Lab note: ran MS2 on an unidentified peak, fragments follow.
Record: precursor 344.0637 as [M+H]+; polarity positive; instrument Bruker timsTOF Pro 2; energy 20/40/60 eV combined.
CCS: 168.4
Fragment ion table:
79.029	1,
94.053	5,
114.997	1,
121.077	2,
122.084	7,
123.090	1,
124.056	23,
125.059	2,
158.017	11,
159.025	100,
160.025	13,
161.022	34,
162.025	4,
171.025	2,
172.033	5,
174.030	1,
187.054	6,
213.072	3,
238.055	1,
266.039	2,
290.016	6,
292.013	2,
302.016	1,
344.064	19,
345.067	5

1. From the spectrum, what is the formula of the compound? C14H15ClFN3O2S
2. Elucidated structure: N(c1c(C)cc(F)cc1Cl)S(=O)(=O)c1ccnn1C1CCC1
